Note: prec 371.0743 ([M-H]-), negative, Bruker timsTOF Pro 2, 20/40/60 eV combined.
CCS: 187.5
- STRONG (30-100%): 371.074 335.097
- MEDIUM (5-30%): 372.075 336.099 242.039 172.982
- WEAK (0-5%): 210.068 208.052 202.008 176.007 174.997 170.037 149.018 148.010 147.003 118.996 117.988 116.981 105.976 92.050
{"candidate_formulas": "C18H17ClN4OS (+1.1 ppm), C11H19F2N4O4PS (-4.5 ppm), C19H16O8 (-7.9 ppm), C18H16N2O5S (+9.6 ppm); 159 CHNOPSFCl formulas within 10 ppm", "formula": "C18H17ClN4OS", "precursor_ion": "C18H16ClN4OS-", "fragments": "335.097 C18H15N4OS-, 242.039 C12H8N3OS-, 172.982 C8HN2OS-", "neutral_losses": "ClH (hydrogen chloride) to 335.097", "smiles": "O=C(c1c[nH]nc1-c1ccc(Cl)s1)N1CCC(Nc2ccccc2)C1"}
